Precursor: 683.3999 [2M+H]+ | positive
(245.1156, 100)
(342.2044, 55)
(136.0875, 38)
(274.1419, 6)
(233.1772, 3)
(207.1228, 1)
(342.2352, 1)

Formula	C17H23N7O
Smiles	CC1=CCCN(C(=O)Nc2cnn(Cc3nnc4n3CCCC4)c2)C1
Instrument	Bruker timsTOF Pro 2
Collision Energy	60 eV
Ccs	258.7
